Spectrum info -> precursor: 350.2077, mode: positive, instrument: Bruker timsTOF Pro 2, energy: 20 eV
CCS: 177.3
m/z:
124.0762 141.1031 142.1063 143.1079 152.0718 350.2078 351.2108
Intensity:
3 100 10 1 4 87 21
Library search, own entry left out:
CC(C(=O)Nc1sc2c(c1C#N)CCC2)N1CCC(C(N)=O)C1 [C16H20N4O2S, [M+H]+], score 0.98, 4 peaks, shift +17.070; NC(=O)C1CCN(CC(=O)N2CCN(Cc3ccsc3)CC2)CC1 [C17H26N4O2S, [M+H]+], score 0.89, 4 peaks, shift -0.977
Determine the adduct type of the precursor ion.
[M+H]+
Give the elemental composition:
C18H27N3O4
Elucidated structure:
COc1ccc(CCNC(=O)C(C)N2CCC(C(N)=O)C2)cc1OC
